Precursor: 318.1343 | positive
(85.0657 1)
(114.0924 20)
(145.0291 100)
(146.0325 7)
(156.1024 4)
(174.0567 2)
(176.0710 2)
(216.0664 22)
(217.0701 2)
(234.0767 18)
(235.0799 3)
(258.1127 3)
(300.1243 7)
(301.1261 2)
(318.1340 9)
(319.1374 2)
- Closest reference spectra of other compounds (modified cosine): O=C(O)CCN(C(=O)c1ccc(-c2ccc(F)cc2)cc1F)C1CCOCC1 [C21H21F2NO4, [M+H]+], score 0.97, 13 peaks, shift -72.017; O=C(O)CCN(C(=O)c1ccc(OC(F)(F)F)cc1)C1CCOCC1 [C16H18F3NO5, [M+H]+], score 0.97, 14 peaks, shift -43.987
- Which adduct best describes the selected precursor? [M+H]+
- What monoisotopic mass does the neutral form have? 317.1263
- Provide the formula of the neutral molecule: C17H19NO5
- Formula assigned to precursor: C17H20NO5+
- Losses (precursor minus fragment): H2O (water) to 300.1243; C2H4O2 (acetic acid) to 258.1127
- List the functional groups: carboxylic acid, amide, benzene ring, furan
- Which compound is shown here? 3-[1-(1-benzofuran-3-yl)-N-(oxan-4-yl)formamido]propanoic acid
- Resolved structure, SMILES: O=C(O)CCN(C(=O)c1coc2ccccc12)C1CCOCC1
- Instrument: Bruker timsTOF Pro 2
- Collision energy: 20 eV
- CCS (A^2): 170.9
